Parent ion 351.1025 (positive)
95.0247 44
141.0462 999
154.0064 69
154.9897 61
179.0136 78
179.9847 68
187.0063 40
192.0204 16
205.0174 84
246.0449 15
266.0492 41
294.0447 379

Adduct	[M+H]+
Formula	C16H16ClFN4O2
Fragments	294.0447 C13H10ClFN3O2+, 266.0492 C12H10ClFN3O+, 179.9847 C8H3ClNO2+
Smiles	O=C(Nc1ccc(Cl)c(C(=O)NC2CC2)c1)c1cnn(CCF)c1
Instrument	Bruker timsTOF Pro 2
Collision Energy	40 eV
Ccs	187.1
